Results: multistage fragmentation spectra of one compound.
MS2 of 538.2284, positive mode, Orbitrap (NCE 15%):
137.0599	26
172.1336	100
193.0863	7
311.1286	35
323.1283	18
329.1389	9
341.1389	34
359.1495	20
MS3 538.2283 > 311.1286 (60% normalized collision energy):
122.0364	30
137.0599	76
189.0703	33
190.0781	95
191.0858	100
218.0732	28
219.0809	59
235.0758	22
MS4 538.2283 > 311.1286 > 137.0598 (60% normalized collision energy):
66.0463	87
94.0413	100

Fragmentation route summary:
C26H36NO11+ -(C7H17NO7)-> C19H19O4+ -(C11H10O2)-> C8H9O2+
ADDUCT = [M+NH4]+
FORMULA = C26H32O11
NP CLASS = Shikimates and Phenylpropanoids; Lignans; Neolignans
SMILES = COc1cc(C=CCO)cc2c1OC(c1ccc(OC3OC(CO)C(O)C(O)C3O)c(OC)c1)C2CO
NAME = Dehydrodiconiferyl alcohol 4-O-beta-D-glucopyranoside
REPORTED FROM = Pedicularis torta, Pedicularis longiflora
